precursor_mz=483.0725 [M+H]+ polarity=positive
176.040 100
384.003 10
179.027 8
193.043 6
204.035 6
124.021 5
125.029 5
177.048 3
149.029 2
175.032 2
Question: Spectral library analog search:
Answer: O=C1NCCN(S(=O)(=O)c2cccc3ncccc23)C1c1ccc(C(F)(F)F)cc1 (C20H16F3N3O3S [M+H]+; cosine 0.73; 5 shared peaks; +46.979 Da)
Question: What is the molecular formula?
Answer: C20H20ClFN4O3S2
Question: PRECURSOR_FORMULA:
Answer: C20H21ClFN4O3S2+
Question: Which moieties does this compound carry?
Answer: amide, aniline nitrogen, sulfonamide, benzene ring, pyrrolidine, thiazole, aryl fluoride
Question: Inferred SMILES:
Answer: c1c(S(=O)(=O)Nc2cc(F)ccc2Cl)cc(-c2nc(C)cs2)n1CC(=O)N1CCCC1
Question: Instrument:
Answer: Orbitrap ID-X
Question: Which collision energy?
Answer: NCE 60%
